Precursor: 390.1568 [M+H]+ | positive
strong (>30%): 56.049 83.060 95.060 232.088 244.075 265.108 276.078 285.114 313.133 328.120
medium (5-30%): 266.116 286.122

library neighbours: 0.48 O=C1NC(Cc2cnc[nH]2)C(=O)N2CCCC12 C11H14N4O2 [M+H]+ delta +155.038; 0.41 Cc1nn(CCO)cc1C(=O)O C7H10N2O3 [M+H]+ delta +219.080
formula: C18H20FN5O4
fragments: 328.120 C16H15FN5O2+; 285.114 C15H14FN4O+; 276.078 C13H11FN3O3+; 265.108 C15H13N4O+; 232.088 C12H11FN3O+; 95.060 C5H7N2+; 83.060 C4H7N2+; 56.049 C3H6N+
class: Diazanaphthalenes / Naphthyridines
smiles: CON=C1CN(c2nc3c(cc2F)c(=O)c(C(=O)O)cn3C2CC2)CC1CN
name: Gemifloxacin
instrument: Orbitrap ID-X
collision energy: NCE 45
